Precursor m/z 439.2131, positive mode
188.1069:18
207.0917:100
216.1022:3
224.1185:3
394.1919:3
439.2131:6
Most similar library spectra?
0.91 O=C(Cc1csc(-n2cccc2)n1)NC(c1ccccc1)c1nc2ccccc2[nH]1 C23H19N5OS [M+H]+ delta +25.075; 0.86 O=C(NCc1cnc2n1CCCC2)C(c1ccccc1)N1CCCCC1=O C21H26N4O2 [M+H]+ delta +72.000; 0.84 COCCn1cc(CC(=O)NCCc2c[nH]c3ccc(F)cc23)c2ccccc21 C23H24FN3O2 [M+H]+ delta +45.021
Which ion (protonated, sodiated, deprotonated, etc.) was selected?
[M+H]+
Possible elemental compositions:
C27H26N4O2 (+0.6 ppm), C24H35FO2S2 (-1.0 ppm), C17H32F2N6OS2 (+2.5 ppm), C14H28ClF5N8 (+2.9 ppm), C21H37Cl2FN2S (+4.5 ppm); 74 CHNOPSFCl formulas within 5 ppm
Composition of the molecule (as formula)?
C27H26N4O2
Structural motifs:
amide, methoxy, benzene ring, indole, imidazole
Please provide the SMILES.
c12ccccc1c(CC(=O)NC(c1ccccc1)c1nc3ccccc3[nH]1)cn2CCOC
Instrument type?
Orbitrap ID-X
Energy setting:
NCE 30
